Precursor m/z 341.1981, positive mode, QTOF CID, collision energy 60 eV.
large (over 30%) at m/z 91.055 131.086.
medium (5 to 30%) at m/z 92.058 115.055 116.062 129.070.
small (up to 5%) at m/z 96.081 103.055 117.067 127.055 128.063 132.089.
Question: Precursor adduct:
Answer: [M+H]+
Question: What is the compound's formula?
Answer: C19H24N4O2
Question: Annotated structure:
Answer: Cc1ccccc1C1(C(=O)N2CCCC(O)(Cn3ccnn3)C2)CC1
